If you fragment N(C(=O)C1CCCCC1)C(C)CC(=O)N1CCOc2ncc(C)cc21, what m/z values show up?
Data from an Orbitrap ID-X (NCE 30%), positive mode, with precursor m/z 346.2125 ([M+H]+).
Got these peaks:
abundant at m/z 151.0864 [C8H11N2O+].
less abundant at m/z 44.0495 [C2H6N+],83.0854 [C6H11+],86.0599 [C4H8NO+],98.0599 [C5H8NO+],141.1384 [C8H17N2+],154.1225 [C9H16NO+],196.1331 [C11H18NO2+],219.1128 [C12H15N2O2+].
low abundance at m/z 69.0334 [C4H5O+],102.1276,236.1395 [C12H18N3O2+].
